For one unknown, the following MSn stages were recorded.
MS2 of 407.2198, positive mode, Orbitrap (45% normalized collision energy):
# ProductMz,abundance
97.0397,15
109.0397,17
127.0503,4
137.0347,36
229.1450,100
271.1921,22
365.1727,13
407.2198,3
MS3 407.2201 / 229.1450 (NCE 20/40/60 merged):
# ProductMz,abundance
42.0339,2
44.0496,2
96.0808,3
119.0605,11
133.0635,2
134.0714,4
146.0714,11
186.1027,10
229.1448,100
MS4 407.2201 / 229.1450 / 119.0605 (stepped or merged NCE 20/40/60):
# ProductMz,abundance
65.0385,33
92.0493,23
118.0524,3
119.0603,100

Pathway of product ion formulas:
C22H27N6O2+, minus C9H10N2O2 gives C13H17N4+, minus C6H10N2 gives C7H7N2+
{"adduct": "[M+H]+", "formula": "C22H26N6O2", "smiles": "CC(C)n1c(N2CC3CN(C(=O)Cn4ncccc4=O)CC3C2)nc2ccccc21"}
